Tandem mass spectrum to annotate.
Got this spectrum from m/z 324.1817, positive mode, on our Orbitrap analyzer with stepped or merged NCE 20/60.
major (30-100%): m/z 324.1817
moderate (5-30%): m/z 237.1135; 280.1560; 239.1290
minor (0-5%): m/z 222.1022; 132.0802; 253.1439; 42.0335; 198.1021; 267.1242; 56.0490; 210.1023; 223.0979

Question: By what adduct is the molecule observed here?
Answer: [M+H]+
Question: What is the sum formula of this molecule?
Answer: C18H21N5O
Question: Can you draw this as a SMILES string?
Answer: Cc1ccc(-n2nc3c(N4CCOCC4)nnc(C)c3c2C)cc1
